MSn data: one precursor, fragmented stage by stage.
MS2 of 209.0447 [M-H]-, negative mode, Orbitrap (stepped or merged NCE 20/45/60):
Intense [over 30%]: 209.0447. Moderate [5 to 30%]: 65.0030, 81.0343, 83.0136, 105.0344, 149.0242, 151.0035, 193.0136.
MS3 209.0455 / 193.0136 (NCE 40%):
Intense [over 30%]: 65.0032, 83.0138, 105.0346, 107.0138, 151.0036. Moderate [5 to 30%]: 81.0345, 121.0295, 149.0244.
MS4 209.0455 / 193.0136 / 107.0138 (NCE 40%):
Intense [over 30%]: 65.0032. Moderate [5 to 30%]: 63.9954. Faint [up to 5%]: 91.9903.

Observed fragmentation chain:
C10H9O5-, minus CH4 gives C9H5O5-, minus C3H2O3 gives C6H3O2-
- Formula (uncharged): C10H10O5
- Class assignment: Organooxygen compounds / Carbonyl compounds
- NP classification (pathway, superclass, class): Polyketides / Phloroglucinols
- What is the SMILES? CC(=O)c1c(O)cc(O)c(C(C)=O)c1O
- Chemical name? 2,4-Diacetylphloroglucinol
